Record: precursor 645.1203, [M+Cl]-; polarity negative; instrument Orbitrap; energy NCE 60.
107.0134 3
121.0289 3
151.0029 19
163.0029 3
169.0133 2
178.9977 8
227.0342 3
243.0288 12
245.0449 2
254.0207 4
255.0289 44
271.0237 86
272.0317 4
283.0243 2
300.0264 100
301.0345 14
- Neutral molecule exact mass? 610.1534
- Formula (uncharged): C27H30O16
- Fragment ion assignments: 301.0345 C15H9O7-; 272.0317 C14H8O6-; 255.0289 C14H7O5-; 163.0029 C8H3O4-; 151.0029 C7H3O4-
- Double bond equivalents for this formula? 13
- Class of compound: Flavonoids / Flavonoid glycosides
- Which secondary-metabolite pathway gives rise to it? Shikimates and Phenylpropanoids / Flavonoids / Flavonols
- Can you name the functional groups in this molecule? phenol; alcohol; glycoside; benzene ring
- Top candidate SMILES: CC1OC(OCC2OC(Oc3c(-c4ccc(O)c(O)c4)oc4cc(O)cc(O)c4c3=O)C(O)C(O)C2O)C(O)C(O)C1O
- Compound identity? RUTIN
- Literature-reported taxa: Hypericum perforatum, Styphnolobium japonicum, Vitis vinifera, Ginkgo biloba, among others
